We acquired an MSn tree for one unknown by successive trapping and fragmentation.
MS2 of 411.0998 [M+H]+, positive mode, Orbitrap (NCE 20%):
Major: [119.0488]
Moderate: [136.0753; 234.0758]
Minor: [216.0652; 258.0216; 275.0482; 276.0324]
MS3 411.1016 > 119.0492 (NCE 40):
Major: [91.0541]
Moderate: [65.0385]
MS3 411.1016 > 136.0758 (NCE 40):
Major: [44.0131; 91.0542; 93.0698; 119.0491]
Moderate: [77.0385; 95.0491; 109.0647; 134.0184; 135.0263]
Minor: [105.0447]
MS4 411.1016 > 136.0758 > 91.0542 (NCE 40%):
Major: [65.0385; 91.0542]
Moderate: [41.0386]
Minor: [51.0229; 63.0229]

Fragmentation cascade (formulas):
C21H19N2O5S+ -(C13H12N2O4S)-> C8H7O+
C21H19N2O5S+ -(C13H9NO4S)-> C8H10NO+ -(CH3NO)-> C7H7+
1. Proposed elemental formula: C21H18N2O5S
2. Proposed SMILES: O(C)c1ccc(-c2ccc(C(=O)O)o2)c(NC(=S)NC(=O)c2ccccc2C)c1
